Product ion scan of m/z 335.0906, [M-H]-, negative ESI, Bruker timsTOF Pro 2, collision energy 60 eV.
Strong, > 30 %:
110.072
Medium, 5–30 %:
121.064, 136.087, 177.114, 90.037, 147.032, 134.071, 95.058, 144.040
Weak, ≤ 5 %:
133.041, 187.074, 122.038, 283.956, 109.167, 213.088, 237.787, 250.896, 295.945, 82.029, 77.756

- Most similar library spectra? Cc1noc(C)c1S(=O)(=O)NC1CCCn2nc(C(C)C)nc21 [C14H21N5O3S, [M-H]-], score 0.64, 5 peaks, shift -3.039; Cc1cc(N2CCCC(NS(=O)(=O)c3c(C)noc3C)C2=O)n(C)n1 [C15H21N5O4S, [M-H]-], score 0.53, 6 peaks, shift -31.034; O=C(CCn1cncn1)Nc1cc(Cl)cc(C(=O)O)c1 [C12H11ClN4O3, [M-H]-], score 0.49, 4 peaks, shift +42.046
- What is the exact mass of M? 336.0989
- Which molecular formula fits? C15H17ClN4O3
- Peak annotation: 177.114 C9H13N4-; 136.087 C7H10N3-; 134.071 C7H8N3-; 133.041 C7H5N2O-; 110.072 C5H8N3-
- Which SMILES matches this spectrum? Cc1cc(N2CCCC(NC(=O)c3ccc(Cl)o3)C2=O)n(C)n1
